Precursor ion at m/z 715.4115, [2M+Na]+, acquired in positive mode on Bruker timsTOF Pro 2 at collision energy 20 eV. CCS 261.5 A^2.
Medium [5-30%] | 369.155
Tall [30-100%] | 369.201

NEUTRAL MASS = 346.2117
FORMULA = C17H26N6O2
FRAGMENTS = 369.201 C17H26N6NaO2+
